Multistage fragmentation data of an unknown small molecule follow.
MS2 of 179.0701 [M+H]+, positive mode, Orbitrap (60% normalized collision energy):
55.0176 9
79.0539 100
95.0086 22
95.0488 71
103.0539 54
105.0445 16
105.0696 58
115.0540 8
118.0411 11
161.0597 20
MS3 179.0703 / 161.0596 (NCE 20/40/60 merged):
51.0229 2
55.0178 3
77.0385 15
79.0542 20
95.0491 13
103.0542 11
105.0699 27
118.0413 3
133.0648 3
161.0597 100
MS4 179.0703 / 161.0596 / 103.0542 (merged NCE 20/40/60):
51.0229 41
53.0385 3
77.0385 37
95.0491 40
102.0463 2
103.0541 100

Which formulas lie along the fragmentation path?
C10H11O3+, minus H2O gives C10H9O2+, minus C2H2O2 gives C8H7+
Elemental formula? C10H10O3. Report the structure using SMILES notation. Cc1cc2c(c(C(=O)O)c1)OCC2.
